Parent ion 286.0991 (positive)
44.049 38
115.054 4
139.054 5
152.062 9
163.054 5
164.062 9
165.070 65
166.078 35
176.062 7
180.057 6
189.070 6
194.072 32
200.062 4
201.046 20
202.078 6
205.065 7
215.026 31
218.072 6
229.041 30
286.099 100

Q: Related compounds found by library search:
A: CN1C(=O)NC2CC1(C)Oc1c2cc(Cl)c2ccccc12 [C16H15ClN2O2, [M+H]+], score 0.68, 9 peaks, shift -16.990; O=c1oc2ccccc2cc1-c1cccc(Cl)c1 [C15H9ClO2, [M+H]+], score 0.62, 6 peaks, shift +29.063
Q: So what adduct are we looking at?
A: [M+H]+
Q: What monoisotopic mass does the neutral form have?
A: 285.0920
Q: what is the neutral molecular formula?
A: C17H16ClNO
Q: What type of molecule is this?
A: Dibenzoxepines
Q: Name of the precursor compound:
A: Asenapine
Q: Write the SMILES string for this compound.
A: CN1CC2c3ccccc3Oc3ccc(Cl)cc3C2C1
Q: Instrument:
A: Orbitrap ID-X, MSn scans merged into one pseudo-MS2
Q: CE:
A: stepped or merged NCE 20/40/45/60
